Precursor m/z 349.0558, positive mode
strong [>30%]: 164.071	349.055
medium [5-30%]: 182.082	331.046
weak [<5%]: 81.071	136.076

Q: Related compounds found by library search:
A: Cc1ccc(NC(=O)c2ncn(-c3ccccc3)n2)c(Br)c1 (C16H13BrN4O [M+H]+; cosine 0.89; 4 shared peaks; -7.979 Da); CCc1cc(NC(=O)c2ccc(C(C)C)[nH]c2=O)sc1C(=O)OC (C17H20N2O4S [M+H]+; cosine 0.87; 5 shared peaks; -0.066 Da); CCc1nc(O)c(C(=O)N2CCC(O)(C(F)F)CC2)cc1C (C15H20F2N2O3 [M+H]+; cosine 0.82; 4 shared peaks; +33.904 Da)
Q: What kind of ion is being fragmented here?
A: [M+H]+
Q: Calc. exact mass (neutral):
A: 348.0473
Q: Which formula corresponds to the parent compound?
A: C16H17BrN2O2
Q: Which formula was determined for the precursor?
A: C16H18BrN2O2+
Q: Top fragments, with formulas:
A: 331.046 C16H16BrN2O+, 164.071 C9H10NO2+
Q: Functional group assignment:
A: amide; benzene ring; aryl bromide
Q: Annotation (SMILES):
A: Cc1cc(Br)ccc1NC(=O)c1coc(C2CCCC2)n1
Q: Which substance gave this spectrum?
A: N-(4-bromo-2-methylphenyl)-2-cyclopentyl-1,3-oxazole-4-carboxamide
Q: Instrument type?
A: Bruker timsTOF Pro 2
Q: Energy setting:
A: 20 eV
Q: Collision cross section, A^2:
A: 261.3
